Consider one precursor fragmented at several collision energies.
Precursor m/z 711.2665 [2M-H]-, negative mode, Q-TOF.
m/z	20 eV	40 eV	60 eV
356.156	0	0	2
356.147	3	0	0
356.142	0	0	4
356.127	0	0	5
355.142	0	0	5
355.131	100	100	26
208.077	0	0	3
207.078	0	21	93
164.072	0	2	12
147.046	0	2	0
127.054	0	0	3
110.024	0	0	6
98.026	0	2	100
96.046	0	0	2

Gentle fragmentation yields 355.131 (C19H19N2O5-) as the main ion, while stronger fragmentation makes 98.026 (C4H4NO2-) the main ion.
Q: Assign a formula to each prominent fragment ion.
355.131 C19H19N2O5-; 207.078 C10H11N2O3-; 164.072 C9H10NO2-; 98.026 C4H4NO2-
Proposed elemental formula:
C19H20N2O5
Structural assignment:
O=C(O)CC(NC(=O)C1CC(=O)N(Cc2ccco2)C1)c1ccccc1
